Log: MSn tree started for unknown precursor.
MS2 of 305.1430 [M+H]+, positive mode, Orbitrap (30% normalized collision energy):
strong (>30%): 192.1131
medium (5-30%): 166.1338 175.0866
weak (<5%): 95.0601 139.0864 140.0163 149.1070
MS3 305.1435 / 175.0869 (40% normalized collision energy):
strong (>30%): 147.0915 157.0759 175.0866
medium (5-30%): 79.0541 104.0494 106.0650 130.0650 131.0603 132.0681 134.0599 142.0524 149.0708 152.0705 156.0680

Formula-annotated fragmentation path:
C15H21N4OS+, minus C5H10N2S gives C10H11N2O+
Formula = C15H20N4OS
Smiles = Cc1cscc1NC(=O)N1CCCC(c2ccn(C)n2)C1
